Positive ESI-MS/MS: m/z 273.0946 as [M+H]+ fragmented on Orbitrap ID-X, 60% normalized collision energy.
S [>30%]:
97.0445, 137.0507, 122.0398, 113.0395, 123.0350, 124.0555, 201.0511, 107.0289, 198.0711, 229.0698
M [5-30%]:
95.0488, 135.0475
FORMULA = C14H10F2N4
SMILES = Nc1c(-c2ccc(F)cc2)nnn1-c1ccccc1F
NAME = 1-(2-fluorophenyl)-4-(4-fluorophenyl)-1H-1,2,3-triazol-5-amine
